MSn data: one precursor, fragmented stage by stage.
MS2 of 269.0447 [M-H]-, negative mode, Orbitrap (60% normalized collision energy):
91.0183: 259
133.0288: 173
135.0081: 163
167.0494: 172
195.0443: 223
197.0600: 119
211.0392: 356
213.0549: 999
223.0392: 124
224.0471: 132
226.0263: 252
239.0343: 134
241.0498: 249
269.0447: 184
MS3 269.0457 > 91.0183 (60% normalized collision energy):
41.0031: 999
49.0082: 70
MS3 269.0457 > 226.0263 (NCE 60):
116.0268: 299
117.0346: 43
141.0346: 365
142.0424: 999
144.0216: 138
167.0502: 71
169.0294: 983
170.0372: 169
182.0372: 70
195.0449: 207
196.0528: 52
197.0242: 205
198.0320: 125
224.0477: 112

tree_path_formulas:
C15H9O5- -(C9H6O4)-> C6H3O-
C15H9O5- -(C2H3O)-> C13H6O4-
FORMULA	C15H10O5
NP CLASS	Shikimates and Phenylpropanoids; Isoflavonoids; Isoflavones
SMILES	Oc1cc(-c2coc3cc(O)ccc3c2=O)ccc1O
NAME	3',4',7-Trihydroxyisoflavone
MAIN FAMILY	Fabaceae
